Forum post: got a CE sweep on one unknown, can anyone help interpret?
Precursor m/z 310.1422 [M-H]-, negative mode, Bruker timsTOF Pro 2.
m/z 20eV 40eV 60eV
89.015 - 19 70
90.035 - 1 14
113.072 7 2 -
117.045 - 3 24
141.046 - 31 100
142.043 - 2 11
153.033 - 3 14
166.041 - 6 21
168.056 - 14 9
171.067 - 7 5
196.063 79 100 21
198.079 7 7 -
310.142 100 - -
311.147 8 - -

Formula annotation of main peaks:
196.063 C10H6N5-
Elemental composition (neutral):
C15H17N7O
Candidate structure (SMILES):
CC(C)NC(=O)CNc1ccc2nnc(-c3ccccn3)n2n1
